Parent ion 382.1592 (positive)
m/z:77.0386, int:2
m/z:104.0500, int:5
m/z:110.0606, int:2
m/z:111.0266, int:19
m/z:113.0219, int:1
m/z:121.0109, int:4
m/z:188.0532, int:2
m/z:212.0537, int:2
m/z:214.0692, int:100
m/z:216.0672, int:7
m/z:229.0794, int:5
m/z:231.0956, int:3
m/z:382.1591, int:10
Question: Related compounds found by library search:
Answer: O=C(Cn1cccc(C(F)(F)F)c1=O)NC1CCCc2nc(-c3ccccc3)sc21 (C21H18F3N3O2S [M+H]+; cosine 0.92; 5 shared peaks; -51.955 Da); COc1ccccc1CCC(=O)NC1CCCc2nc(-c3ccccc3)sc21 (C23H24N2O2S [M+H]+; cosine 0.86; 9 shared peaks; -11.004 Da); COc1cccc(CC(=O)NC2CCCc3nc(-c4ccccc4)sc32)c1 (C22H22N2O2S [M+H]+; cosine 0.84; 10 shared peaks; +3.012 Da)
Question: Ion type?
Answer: [M+H]+
Question: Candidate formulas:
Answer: C10H26ClF2N7O2S (-1.6 ppm), C21H23N3O2S (+2.2 ppm), C16H28ClNO7 (-9.2 ppm); 90 CHNOPSFCl formulas within 10 ppm
Question: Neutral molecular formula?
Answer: C21H23N3O2S
Question: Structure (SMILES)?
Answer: Cc1noc(C)c1CCC(=O)NC1CCCc2nc(-c3ccccc3)sc21
Question: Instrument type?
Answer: Bruker timsTOF Pro 2
Question: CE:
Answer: 40 eV
Question: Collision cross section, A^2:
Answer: 182.8
